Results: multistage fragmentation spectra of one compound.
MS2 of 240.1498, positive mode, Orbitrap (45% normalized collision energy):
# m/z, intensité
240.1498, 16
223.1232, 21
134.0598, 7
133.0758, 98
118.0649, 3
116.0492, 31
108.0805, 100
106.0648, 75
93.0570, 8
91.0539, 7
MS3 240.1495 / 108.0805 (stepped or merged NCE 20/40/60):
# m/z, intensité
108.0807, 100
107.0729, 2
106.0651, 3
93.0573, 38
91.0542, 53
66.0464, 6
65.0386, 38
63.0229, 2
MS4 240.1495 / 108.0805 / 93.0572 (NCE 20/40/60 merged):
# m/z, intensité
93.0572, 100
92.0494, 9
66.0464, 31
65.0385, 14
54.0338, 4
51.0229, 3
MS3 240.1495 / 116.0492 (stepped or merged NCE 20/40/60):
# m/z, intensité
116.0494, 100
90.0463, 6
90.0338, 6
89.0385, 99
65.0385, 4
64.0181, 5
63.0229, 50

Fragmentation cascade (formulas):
C15H18N3+, minus C8H8N2 gives C7H10N+, minus CH3 gives C6H7N+
C15H18N3+, minus C7H12N2 gives C8H6N+
In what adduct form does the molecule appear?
[M+H]+
Formula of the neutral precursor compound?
C15H17N3
What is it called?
1,3-Di-o-tolylguanidine
Which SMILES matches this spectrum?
Cc1ccccc1N=C(N)Nc1ccccc1C
